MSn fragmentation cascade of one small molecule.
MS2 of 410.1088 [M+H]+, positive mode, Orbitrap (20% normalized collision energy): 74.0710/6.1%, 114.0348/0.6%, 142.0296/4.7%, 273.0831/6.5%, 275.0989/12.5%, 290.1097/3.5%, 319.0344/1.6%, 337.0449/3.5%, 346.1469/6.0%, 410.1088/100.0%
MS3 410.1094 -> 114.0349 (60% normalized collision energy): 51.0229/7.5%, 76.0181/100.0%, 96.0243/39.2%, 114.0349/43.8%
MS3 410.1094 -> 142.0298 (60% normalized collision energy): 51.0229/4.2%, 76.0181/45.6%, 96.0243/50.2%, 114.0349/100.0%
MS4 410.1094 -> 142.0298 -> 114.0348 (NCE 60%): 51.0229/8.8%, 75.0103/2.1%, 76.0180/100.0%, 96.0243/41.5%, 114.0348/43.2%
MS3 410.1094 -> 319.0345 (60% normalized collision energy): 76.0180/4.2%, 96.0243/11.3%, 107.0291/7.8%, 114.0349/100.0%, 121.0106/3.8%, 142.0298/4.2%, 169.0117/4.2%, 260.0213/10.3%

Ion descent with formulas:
C17H18F2N5O3S+ -(C2H9N3O)-> C15H9F2N2O2S+
1. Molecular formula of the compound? C17H17F2N5O3S
2. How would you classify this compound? Anilides
3. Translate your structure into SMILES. CN1C(N)=NC(C)(c2cc(NC(=O)c3ccc(F)cn3)ccc2F)CS1(=O)=O
4. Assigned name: Verubecestat
